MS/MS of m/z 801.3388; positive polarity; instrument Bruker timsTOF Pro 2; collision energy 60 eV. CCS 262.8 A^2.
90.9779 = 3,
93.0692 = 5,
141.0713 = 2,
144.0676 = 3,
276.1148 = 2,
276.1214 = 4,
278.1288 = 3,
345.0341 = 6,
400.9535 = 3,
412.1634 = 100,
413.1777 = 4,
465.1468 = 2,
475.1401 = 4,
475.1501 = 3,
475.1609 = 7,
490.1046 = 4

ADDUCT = [2M+Na]+
NEUTRAL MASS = 389.1751
FORMULA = C20H24FN3O4
FRAGMENTS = 93.0692 C7H9+
GROUPS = amide; benzene ring; aryl fluoride
SMILES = O=C(CCc1nc(-c2ccc(F)cc2)no1)N1CCOCCC12CCOCC2
NAME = 1-{3,10-dioxa-7-azaspiro[5.6]dodecan-7-yl}-3-[3-(4-fluorophenyl)-1,2,4-oxadiazol-5-yl]propan-1-one
